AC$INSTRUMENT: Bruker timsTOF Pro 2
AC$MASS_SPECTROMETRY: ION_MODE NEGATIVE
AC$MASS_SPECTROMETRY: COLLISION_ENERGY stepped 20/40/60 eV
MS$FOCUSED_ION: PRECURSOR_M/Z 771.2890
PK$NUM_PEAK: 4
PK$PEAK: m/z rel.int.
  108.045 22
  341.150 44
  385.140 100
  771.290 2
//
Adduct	[2M-H]-
Formula	C20H22N2O6
Fragments	385.140 C20H21N2O6-, 341.150 C19H21N2O4-, 108.045 C6H6NO-
Smiles	COc1cc2c(cc1OC)C(CC(=O)O)N(C(=O)c1cccc(=O)n1C)CC2
